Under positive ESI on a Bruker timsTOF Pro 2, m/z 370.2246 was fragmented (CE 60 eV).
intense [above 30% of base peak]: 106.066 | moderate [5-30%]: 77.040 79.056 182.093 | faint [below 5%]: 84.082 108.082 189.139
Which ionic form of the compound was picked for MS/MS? [M+H]+. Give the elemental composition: C20H27N5O2. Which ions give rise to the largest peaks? 182.093 C8H12N3O2+, 106.066 C7H8N+, 84.082 C5H10N+, 79.056 C6H7+, 77.040 C6H5+. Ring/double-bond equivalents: 10. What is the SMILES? Cc1ncccc1CN1CCCC(n2ncc(N3CCOCC3)cc2=O)C1.
